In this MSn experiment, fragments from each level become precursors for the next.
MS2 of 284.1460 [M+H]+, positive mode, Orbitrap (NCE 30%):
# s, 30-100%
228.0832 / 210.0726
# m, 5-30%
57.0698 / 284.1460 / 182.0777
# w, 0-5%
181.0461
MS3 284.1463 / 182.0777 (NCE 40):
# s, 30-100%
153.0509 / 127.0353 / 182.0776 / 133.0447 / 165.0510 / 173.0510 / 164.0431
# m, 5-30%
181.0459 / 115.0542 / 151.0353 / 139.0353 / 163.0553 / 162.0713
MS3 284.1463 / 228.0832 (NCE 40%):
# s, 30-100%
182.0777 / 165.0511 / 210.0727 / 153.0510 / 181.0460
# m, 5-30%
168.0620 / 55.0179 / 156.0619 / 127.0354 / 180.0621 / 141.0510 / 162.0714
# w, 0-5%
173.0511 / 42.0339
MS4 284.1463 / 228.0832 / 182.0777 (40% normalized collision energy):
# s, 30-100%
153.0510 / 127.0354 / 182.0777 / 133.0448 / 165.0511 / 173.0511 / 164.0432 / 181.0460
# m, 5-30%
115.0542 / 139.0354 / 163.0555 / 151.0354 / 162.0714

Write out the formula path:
C15H20F2NO2+, minus C5H10O2 gives C10H10F2N+
C15H20F2NO2+, minus C4H8 gives C11H12F2NO2+, minus CH2O2 gives C10H10F2N+
What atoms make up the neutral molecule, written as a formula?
C15H19F2NO2
Suggested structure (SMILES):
CC(C)(C)N1CC(C(=O)O)C(c2ccc(F)cc2F)C1
